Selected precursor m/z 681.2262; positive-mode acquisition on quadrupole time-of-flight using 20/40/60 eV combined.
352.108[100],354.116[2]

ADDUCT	[2M+Na]+
NEUTRAL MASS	329.1176
FORMULA	C17H16FN3O3
RDBE	11
GROUPS	amide, lactam, benzene ring, pyridine, aryl fluoride
SMILES	c1(=O)cccc(C(=O)NC2CCN(Cc3ccc(F)cc3)C2=O)[nH]1
